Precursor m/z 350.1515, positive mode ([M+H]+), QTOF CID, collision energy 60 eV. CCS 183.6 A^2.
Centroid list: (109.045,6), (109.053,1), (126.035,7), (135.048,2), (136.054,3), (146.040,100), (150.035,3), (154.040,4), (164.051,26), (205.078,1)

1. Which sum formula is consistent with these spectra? C17H20FN3O4
2. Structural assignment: CC(C)NC(=O)OC1CN(C(=O)C2CC(=O)Nc3cc(F)ccc32)C1
3. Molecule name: 1-(7-fluoro-2-oxo-1,2,3,4-tetrahydroquinoline-4-carbonyl)azetidin-3-yl N-(propan-2-yl)carbamate
